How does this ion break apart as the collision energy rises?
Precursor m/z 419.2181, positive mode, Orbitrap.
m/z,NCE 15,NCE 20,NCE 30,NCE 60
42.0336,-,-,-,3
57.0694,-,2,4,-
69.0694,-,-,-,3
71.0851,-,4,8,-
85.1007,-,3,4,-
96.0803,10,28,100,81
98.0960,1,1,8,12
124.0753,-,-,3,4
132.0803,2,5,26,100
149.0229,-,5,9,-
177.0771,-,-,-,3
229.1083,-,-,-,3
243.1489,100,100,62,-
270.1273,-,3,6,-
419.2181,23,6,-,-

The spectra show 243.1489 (C15H19N2O+) as the strongest signal at low energy, with 132.0803 (C9H10N+) taking its place at high energy.
adduct: [M+H]+
formula: C23H26N6O2
smiles: N1(C(=O)CN2CCC(Oc3ncc(-c4cnn(C)c4)cn3)CC2)CCc2ccccc21
